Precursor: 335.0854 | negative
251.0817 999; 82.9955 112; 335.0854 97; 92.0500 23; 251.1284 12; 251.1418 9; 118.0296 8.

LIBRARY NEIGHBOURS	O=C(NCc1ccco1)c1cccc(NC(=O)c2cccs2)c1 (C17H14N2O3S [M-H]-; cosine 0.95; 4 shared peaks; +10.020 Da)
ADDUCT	[M-H]-
CANDIDATE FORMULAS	C9H20ClF2N4O3P (-0.8 ppm), C19H16N2O2S (-1.7 ppm), C11H15ClF2N6O2 (+4.1 ppm), C13H22Cl2N4S (-4.6 ppm); 45 CHNOPSFCl formulas within 5 ppm
FORMULA	C19H16N2O2S
FRAGMENTS	251.0817 C15H11N2O2-, 82.9955 C4H3S-
GROUPS	amide; benzene ring; thiophene
SMILES	Cc1cccc(NC(=O)c2cccc(NC(=O)c3cccs3)c2)c1
INSTRUMENT	Orbitrap ID-X
COLLISION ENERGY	30% (normalized)
